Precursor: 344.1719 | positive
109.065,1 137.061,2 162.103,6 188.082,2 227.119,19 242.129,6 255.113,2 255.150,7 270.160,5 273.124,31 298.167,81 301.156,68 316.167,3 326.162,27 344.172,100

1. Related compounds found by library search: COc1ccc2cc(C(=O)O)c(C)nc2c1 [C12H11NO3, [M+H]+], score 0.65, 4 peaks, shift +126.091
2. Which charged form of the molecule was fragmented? [M+H]+
3. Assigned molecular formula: C17H21N5O3
4. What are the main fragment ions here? 326.162 C17H20N5O2+; 298.167 C16H20N5O+
5. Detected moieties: carboxylic acid, amide, benzene ring
6. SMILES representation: CCn1nnnc1-c1cccc(NC(=O)C2CCC(C(=O)O)CC2)c1
7. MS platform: Bruker timsTOF Pro 2
8. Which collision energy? 20 eV
9. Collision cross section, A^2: 191.7
